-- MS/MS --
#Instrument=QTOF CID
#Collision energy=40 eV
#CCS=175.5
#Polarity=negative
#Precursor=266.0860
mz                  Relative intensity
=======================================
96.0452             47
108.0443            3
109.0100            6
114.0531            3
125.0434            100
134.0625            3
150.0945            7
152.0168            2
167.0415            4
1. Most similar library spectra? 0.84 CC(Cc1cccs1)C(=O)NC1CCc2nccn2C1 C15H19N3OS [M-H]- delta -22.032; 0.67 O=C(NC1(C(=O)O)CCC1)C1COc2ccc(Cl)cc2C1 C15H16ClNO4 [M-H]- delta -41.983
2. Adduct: [M-H]-
3. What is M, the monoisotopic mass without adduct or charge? 267.0929
4. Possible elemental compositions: C13H17NO3S (+1.4 ppm), C8H12F3N5O2 (-3.9 ppm), C7H18N5O2PS (+5.2 ppm), C9H17NO8 (-8.0 ppm); 17 CHNOPSFCl formulas within 10 ppm
5. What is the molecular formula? C13H17NO3S
6. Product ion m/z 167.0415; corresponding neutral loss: C5H7O2
7. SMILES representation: CC(Cc1cccs1)C(=O)N1CCC(C(=O)O)C1
